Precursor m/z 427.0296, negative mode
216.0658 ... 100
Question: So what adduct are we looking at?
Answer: [M-H]-
Question: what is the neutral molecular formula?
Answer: C20H17BrN2O4
Question: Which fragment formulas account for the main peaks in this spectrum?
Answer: 216.0658 C12H10NO3-
Question: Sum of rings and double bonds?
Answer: 13
Question: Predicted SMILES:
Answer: c1(NC(=O)COc2cc(C(=O)OC)nc3ccc(C)cc23)ccc(Br)cc1
Question: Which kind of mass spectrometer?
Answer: Orbitrap ID-X
Question: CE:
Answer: 20% (normalized)
